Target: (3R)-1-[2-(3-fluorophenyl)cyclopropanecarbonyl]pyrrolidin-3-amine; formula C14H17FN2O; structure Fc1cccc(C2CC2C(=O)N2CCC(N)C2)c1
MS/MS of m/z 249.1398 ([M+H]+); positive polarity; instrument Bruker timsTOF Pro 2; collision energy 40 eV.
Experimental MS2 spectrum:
70.065(31); 87.092(79); 109.046(212); 115.055(458); 125.039(84); 133.046(266); 135.061(540); 145.046(1000); 162.049(36); 163.056(207); 173.052(74)
Collision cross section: 159.8
